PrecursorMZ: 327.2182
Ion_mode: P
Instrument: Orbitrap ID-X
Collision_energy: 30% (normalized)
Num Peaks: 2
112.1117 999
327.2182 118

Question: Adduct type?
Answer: [M+H]+
Question: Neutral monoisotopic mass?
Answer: 326.2107
Question: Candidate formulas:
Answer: C19H26N4O (+0.8 ppm), C16H27FN4O2 (-2.7 ppm), C11H30N6O3S (+2.8 ppm), C14H26F4N4 (+4.8 ppm), C18H31ClN2O (-4.8 ppm); 12 CHNOPSFCl formulas within 5 ppm
Question: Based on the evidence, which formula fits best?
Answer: C19H26N4O
Question: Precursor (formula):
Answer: C19H27N4O+
Question: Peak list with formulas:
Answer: 112.1117 C7H14N+
Question: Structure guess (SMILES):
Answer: Cc1cccc(C)c1NC(=O)c1cnn(CCN2CCCCC2)c1
